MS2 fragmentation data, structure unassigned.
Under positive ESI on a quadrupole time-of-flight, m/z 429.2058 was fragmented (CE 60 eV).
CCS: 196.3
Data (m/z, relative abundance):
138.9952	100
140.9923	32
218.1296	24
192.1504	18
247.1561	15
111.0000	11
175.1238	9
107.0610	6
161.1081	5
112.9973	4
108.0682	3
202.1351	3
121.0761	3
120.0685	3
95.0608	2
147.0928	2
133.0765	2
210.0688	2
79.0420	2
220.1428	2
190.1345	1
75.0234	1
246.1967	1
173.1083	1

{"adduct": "[M+H]+", "formula": "C23H29ClN4O2", "smiles": "CC(C)C(NC(=O)c1ccccc1Cl)C(=O)NCC1CCN(c2ccncc2)CC1"}
